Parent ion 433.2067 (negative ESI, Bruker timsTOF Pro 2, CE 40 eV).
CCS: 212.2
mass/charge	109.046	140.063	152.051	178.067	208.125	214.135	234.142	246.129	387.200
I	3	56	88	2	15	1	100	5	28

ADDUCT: [M+HCOO]-
FORMULA: C21H26F2N4O
SMILES: c1(N2CCC(C(C)NC(=O)c3ccc(F)c(C)c3)CC2)ncnc(CC)c1F
